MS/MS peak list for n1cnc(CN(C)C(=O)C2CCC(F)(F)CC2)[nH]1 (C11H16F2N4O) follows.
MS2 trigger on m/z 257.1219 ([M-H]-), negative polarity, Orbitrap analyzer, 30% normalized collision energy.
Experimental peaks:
111.067 = 88% = C4H7N4-;
134.061 = 5% = C8H8NO-;
136.076 = 30% = C8H10NO-;
156.082 = 100%;
176.089 = 21%;
257.121 = 73% = C11H15F2N4O-
